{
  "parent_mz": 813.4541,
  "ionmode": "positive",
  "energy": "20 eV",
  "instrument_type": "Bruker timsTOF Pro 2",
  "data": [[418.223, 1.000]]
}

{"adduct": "[2M+Na]+", "formula": "C22H29N5O2", "rdbe": "11"}
